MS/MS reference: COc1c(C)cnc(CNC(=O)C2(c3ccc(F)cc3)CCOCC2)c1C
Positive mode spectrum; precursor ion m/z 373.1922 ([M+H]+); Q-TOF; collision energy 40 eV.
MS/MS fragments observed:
(77.039 2%) | (93.070 5%) | (103.054 3%) = C8H7+ | (109.045 74%) = C7H6F+ | (120.081 40%) | (121.046 28%) = C8H6F+ | (123.061 34%) = C8H8F+ | (135.061 35%) = C9H8F+ | (146.053 8%) = C10H7F+ | (149.077 97%) = C10H10F+ | (150.092 100%) | (151.056 11%) = C9H8FO+ | (161.077 29%) = C11H10F+ | (167.119 23%) | (179.088 61%) = C11H12FO+ | (373.194 16%) = C21H26FN2O3+
CCS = 190.3
